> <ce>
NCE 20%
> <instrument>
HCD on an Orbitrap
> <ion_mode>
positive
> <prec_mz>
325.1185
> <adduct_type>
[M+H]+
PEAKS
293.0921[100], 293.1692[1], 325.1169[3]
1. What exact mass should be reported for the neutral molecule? 324.1110
2. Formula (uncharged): C18H16N2O4
3. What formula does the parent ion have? C18H17N2O4+
4. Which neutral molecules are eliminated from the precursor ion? CH4O (methanol) to 293.0921
5. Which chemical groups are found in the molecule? ester; phenol; methoxy; benzene ring; imidazole
6. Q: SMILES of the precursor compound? COC(=O)c1ncn(-c2ccc(OC)cc2)c1-c1ccccc1O
